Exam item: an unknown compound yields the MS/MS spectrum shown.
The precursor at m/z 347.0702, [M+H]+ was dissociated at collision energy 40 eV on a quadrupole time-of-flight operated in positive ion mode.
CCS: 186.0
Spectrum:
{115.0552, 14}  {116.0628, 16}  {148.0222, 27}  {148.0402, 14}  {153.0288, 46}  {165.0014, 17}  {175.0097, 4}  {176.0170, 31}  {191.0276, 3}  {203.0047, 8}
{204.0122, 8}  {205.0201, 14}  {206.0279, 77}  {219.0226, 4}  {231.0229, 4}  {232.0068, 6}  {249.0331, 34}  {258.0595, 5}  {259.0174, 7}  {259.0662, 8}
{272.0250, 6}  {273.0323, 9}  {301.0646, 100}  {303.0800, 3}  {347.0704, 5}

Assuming [M+H]+, what neutral mass results? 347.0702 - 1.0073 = 346.0629 Da.
Taking C16H14N2O5S from the 119 candidates at 10 ppm (+1.7 ppm error, RDBE 11).
Main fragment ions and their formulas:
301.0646 C15H13N2O3S+, loss of formic acid (or H2O + CO) (CH2O2)
273.0323 C13H9N2O3S+, loss of C3H6O2
249.0331 C11H9N2O3S+, loss of C5H6O2
206.0279 C10H8NO2S+, loss of C6H7NO3
205.0201 C10H7NO2S+, loss of C6H8NO3
176.0170 C9H6NOS+, loss of C7H9NO4
148.0222 C8H6NS+, loss of C8H9NO5
Substructures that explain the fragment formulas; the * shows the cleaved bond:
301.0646 *C(NC(=O)c1cnc(-c2ccc3c(c2)OCO3)s1)C1CC1
249.0331 *NC(=O)c1cnc(-c2ccc3c(c2)OCO3)s1
206.0279 *c1cnc(-c2ccc3c(c2)OCO3)s1
205.0201 *c1cnc(-c2ccc3c(c2)OCO3)s1
We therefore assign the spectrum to c1c(-c2ncc(C(=O)NC(C(=O)O)C3CC3)s2)ccc2c1OCO2, a compound of formula C16H14N2O5S.
